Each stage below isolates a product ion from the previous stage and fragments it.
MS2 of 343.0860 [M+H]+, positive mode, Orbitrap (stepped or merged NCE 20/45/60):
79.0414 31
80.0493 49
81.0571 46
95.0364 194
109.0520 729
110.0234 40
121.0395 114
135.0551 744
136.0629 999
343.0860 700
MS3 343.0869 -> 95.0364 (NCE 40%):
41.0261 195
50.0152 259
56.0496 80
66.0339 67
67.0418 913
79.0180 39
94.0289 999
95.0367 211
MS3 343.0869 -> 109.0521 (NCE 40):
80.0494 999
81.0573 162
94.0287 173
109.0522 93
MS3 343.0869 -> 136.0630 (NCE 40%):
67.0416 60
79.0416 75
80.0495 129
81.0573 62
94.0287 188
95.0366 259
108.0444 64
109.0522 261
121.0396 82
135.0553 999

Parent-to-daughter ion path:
C16H15N4O3S+ -(C11H10N3O2S)-> C5H5NO+
C16H15N4O3S+ -(C10H8N3O2S)-> C6H7NO+
C16H15N4O3S+ -(C9H7N2O2S)-> C7H8N2O+
1. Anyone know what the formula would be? C16H14N4O3S
2. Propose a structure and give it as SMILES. O=S(=O)(c1cnn(-c2ccccc2)c1)N1CCOc2ccncc21
